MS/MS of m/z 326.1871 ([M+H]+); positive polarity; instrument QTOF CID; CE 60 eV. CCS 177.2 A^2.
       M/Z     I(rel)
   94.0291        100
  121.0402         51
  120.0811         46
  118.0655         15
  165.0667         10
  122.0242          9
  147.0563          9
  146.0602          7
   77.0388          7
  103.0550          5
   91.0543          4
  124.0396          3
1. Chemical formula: C19H23N3O2
2. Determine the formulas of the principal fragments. 121.0402 C6H5N2O+; 120.0811 C8H10N+; 94.0291 C5H4NO+
3. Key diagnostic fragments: 77.0388 = phenyl
4. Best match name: 1-phenyl-4-[3-(propan-2-yloxy)pyridine-2-carbonyl]piperazine
5. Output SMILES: CC(C)Oc1cccnc1C(=O)N1CCN(c2ccccc2)CC1
